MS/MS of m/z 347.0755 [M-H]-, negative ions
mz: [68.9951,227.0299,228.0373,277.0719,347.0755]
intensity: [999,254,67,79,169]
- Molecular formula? C16H11F3N4O2
- Annotate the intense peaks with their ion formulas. 277.0719 C15H9N4O2-; 68.9951 CF3-
- Output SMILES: Cc1ccc(-c2noc(-c3ccccc3NC(=O)C(F)(F)F)n2)cn1
- Instrument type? Orbitrap ID-X
- Collision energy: 30% (normalized)
